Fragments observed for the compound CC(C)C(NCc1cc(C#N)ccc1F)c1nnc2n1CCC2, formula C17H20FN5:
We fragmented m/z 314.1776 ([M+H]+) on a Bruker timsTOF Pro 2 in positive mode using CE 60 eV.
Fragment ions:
Ion m/z	I(rel)	annotation
82.0401	0.22	C3H4N3+
107.0295	0.21	C7H4F+
108.0242	0.02
110.0717	1.00	C5H8N3+
134.0407	0.95	C8H5FN+
Collision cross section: 168.2
